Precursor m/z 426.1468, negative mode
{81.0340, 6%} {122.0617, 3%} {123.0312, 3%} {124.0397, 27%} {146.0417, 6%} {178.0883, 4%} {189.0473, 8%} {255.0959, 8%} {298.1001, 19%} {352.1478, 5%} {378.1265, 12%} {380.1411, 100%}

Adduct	[M+HCOO]-
Candidate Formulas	C21H20FN3O3 (-0.7 ppm), C11H26F2N3O7P (+2.5 ppm), C14H17F2N9O2 (+3.3 ppm), C16H26ClF2N3OS (+8.6 ppm); 96 CHNOPSFCl formulas within 10 ppm
Formula	C21H20FN3O3
Fragments	380.1411 C21H19FN3O3-, 298.1001 C16H13FN3O2-, 124.0397 C6H6NO2-
Smiles	Cc1occc1C(=O)NC1CCN(C(=O)c2cnc3ccc(F)cc3c2)CC1
Instrument	Bruker timsTOF Pro 2
Collision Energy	40 eV
Ccs	203.1
